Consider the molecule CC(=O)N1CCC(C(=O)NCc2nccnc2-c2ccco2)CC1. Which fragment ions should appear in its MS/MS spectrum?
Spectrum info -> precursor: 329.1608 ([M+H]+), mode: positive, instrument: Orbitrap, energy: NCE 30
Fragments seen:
strong (>30%): 112.076 159.055 176.082
medium (5-30%): 329.160 126.091 154.086 84.081 311.150
weak (<5%): 131.060
